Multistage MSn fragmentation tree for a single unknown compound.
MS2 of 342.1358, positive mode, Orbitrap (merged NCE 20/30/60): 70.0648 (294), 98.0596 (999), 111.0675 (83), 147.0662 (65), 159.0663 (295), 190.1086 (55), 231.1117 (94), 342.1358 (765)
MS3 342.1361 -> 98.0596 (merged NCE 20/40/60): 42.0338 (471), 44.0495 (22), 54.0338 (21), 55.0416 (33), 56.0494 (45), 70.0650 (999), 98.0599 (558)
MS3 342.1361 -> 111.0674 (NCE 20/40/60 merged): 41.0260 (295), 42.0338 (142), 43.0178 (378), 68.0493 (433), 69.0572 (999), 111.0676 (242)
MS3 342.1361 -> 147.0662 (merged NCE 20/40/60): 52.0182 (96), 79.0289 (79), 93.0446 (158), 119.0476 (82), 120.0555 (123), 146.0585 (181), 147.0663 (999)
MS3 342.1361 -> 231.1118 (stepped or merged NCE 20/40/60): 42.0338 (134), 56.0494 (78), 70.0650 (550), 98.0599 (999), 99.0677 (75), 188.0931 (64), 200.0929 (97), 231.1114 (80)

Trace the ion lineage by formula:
C17H17FN5O2+ -(C12H9FN4O)-> C5H8NO+
C17H17FN5O2+ -(C10H10FNO2)-> C7H7N4+
1. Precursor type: [M+H]+
2. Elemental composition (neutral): C17H16FN5O2
3. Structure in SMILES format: CN(C(=O)COc1ccc(F)cc1)C1CN(c2nccnc2C#N)C1
